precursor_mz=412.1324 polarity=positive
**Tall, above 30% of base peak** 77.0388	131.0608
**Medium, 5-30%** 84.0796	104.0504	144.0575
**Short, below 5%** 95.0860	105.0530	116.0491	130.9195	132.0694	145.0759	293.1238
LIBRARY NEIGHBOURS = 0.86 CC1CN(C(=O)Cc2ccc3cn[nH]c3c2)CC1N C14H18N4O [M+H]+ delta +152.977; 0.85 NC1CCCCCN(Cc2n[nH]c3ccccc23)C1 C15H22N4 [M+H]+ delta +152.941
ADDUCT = [M+Na]+
CANDIDATE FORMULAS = C13H25F2N3O6S (-0.1 ppm), C20H19N7S (+2.4 ppm), C19H21ClFN5O (+3.4 ppm); 110 CHNOPSFCl formulas within 10 ppm
FORMULA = C20H19N7S
DIAGNOSTIC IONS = 77.0388 = phenyl
SMILES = c1ccc(C)c(-c2nnc(SCc3nnnn3-c3ccccc3)n2CC=C)c1
INSTRUMENT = Bruker timsTOF Pro 2
COLLISION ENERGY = 60 eV
CCS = 201.4
